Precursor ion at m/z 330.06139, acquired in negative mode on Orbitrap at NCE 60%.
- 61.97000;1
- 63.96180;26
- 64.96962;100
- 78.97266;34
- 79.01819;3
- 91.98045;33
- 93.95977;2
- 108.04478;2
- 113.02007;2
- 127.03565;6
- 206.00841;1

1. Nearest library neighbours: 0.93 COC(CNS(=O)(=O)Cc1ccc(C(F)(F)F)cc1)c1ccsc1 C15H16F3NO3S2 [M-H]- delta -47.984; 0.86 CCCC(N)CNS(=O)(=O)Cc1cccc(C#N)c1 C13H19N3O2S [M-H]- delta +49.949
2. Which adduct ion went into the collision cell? [M-H]-
3. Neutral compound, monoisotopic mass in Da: 331.0690
4. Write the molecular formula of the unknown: C14H15F2NO4S
5. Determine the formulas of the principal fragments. 78.97266 HNO2S-; 64.96962 HO2S-; 63.96180 O2S-
6. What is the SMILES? COC(CNS(=O)(=O)Cc1cc(F)cc(F)c1)c1ccco1
